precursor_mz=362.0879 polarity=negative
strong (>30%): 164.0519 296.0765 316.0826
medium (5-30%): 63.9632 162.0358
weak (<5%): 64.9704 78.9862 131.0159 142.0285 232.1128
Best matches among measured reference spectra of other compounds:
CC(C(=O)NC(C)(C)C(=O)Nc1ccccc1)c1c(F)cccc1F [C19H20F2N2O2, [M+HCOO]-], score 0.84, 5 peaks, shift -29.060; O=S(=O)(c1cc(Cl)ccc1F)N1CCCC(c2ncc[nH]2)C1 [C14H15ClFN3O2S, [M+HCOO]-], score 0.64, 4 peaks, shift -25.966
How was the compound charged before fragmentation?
[M+HCOO]-
Which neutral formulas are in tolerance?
C14H17F2NO3S (-0.1 ppm), C9H18ClF2N5OS (+2.6 ppm), C11H19Cl2F2N3O (+7.5 ppm); 53 CHNOPSFCl formulas within 10 ppm
Elemental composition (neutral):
C14H17F2NO3S
Annotated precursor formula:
C15H18F2NO5S-
Key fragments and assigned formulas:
316.0826 C14H16F2NO3S-, 296.0765 C14H15FNO3S-, 164.0519 C9H7FNO-, 162.0358 C9H5FNO-, 63.9632 O2S-
Identify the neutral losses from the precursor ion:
CH2O2 (formic acid from the adduct) to 316.0826
Report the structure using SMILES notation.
O=C(CCc1cc(F)ccc1F)NCC1CCS(=O)(=O)C1
MS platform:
Bruker timsTOF Pro 2
Energy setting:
20/40/60 eV combined
Collision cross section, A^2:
180.5
